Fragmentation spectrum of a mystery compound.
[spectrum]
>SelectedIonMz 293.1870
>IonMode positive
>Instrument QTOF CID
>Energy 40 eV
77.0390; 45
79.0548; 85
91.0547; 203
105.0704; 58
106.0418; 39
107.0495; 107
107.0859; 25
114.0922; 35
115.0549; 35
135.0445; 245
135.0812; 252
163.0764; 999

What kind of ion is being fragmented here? [M+H]+
What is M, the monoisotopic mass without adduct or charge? 292.1787
Any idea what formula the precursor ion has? C16H25N2O3+
Annotate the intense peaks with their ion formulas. 163.0764 C10H11O2+, 135.0812 C9H11O+, 135.0445 C8H7O2+
What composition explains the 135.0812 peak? C9H11O+
Are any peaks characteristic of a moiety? 77.0390 = phenyl
Candidate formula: C16H24N2O3
Groups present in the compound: amide, tertiary amine, benzene ring, morpholine
Best-matching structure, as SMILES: CCOc1cc(C(=O)NCC2CN(C)CCO2)ccc1C
